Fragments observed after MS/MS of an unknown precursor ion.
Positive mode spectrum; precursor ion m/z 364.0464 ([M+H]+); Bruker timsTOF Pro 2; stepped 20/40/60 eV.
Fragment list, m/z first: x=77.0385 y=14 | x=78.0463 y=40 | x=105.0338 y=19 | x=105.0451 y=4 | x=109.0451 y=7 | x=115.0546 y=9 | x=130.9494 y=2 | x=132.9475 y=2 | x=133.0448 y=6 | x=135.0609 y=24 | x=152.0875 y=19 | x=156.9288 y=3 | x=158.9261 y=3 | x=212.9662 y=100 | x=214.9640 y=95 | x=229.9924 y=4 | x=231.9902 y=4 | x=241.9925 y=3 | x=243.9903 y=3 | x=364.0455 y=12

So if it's [M+H]+, the molecule itself is 364.0464 - 1.0073 = 363.0391 Da.
Allowing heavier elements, C16H15BrFN3O fits at +2.4 ppm (RDBE 10).
Subformula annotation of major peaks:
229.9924 C7H9BrN3O+, loss of C9H7F
212.9662 C7H6BrN2O+, loss of C9H10FN
152.0875 C9H11FN+, loss of C7H5BrN2O
135.0609 C9H8F+, loss of C7H8BrN3O
133.0448 C9H6F+, loss of C7H10BrN3O
115.0546 C9H7+, loss of C7H9BrFN3O
109.0451 C7H6F+, loss of C9H10BrN3O; fluorobenzyl
105.0451 C6H5N2+, loss of C10H11BrFNO
77.0385 C6H5+, loss of C10H11BrFN3O; phenyl
The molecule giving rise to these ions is O=C(NC1CC1c1cccc(F)c1)c1[nH]nc(C2CC2)c1Br (C16H15BrFN3O).
